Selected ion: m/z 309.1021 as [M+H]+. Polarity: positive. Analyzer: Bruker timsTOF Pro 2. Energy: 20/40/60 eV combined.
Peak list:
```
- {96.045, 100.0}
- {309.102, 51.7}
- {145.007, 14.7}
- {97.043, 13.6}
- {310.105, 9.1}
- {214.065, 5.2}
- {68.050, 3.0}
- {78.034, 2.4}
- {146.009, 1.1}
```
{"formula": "C13H16N4O3S", "smiles": "C1(Oc2cccnc2)CCN(S(=O)(=O)c2ccnn2C)C1", "name": "3-({1-[(1-methyl-1H-pyrazol-5-yl)sulfonyl]pyrrolidin-3-yl}oxy)pyridine"}
